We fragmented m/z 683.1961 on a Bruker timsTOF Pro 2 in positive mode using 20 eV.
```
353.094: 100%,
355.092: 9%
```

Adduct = [2M+Na]+
Formula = C17H18N2O3S
